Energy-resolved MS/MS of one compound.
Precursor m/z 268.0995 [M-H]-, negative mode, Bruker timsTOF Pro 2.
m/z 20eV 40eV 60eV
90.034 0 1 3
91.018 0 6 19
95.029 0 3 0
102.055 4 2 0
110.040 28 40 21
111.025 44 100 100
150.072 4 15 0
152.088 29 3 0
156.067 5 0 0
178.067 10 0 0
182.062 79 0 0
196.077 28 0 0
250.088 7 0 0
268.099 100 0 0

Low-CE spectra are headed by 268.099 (C13H15FNO4-); high-CE spectra are headed by 111.025 (C6H4FO-).
1. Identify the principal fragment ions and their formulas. 196.077 C10H11FNO2-, 182.062 C9H9FNO2-, 152.088 C9H11FN-, 150.072 C9H9FN-, 111.025 C6H4FO-, 91.018 C6H3O-
2. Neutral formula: C13H16FNO4
3. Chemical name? 4-[2-(4-fluorophenoxy)propanamido]butanoic acid
4. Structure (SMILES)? CC(Oc1ccc(F)cc1)C(=O)NCCCC(=O)O
